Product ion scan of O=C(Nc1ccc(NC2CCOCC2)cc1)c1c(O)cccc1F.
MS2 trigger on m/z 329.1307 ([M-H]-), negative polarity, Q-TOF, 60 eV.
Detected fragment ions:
91.019 (404) "C6H3O-" | 110.016 (141) | 111.025 (999) "C6H4FO-" | 244.067 (23) "C13H9FN2O2-"
